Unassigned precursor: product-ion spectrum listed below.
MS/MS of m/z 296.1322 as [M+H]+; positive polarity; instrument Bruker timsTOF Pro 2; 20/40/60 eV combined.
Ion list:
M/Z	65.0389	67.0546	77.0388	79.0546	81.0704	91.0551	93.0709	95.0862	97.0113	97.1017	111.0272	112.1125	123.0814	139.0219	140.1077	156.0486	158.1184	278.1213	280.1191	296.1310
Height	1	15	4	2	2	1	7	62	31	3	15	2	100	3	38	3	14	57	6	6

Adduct [M+H]+ -> M = 296.1322 - 1.0073 = 295.1249 Da
10 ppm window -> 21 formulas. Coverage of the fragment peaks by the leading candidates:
C15H21NO3S +2.4 ppm, 98%
C10H22ClN5OS +5.3 ppm, 92%
C9H22N5O2PS +5.9 ppm, 98%
C8H18FN7O2S +7.6 ppm, 98%
C15H18FNO4 +10.0 ppm, 84%
Parsimony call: C15H21NO3S (+2.4 ppm, RDBE 6) beats C9H22N5O2PS, which covers the fragments equally but needs more heteroatom kinds.
Formulas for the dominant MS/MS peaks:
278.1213 C15H20NO2S+, loss of water (H2O)
158.1184 C8H16NO2+, loss of C7H6OS
140.1077 C8H14NO+, loss of C7H8O2S
123.0814 C8H11O+, loss of C7H11NO2S
111.0272 C6H7S+, loss of C9H15NO3
97.0113 C5H5S+, loss of C10H17NO3
95.0862 C7H11+, loss of C8H11NO3S
93.0709 C7H9+, loss of C8H13NO3S
67.0546 C5H7+, loss of C10H15NO3S
Each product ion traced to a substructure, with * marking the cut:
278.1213 *C(=O)C1CCCCCC1NC(=O)CCc1ccsc1
158.1184 *NC1CCCCCC1C(=O)O
123.0814 *C(=O)C1CCCCCC1*
111.0272 *CCc1ccsc1
Here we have 2-[3-(thiophen-3-yl)propanamido]cycloheptane-1-carboxylic acid, C15H21NO3S, whose SMILES is O=C(CCc1ccsc1)NC1CCCCCC1C(=O)O.
